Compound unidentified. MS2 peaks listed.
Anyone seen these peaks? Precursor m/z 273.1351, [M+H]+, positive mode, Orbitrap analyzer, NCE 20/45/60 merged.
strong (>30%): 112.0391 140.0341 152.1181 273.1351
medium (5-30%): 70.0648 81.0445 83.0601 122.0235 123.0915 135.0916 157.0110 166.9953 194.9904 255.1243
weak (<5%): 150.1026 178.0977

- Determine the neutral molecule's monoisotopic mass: 272.1273
- Parent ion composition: C14H17N4O2+
- Assign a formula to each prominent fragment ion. 152.1181 C8H14N3+; 122.0235 C6H4NO2+; 70.0648 C4H8N+
- What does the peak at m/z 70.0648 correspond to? C4H8N+
- For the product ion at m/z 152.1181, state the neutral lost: C6H3NO2
- Molecular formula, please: C14H16N4O2
- What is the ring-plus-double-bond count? 9
- Groups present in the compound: amide; pyridine; piperidine; pyrazole
- Assigned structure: O=C(c1ccc[nH]c1=O)N1CCCC(c2ccn[nH]2)C1
- Identify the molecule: 3-[3-(1H-pyrazol-5-yl)piperidine-1-carbonyl]pyridin-2-ol
